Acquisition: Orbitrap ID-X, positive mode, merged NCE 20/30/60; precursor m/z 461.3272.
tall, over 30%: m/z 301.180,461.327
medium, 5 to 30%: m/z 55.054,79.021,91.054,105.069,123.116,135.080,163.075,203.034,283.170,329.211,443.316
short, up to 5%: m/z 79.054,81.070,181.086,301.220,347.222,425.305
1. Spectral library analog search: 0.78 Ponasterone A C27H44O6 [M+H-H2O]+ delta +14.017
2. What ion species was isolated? [M+H-H2O]+
3. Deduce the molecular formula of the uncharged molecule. C28H46O6
4. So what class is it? Bile acids, alcohols and derivatives
5. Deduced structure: OC12CCC(C(C)(O)C(O)CC(C)C(C)C)C1(C)CCC1C2=CC(=O)C2CC(O)C(O)CC21C
6. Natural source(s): Polyporus umbellatus
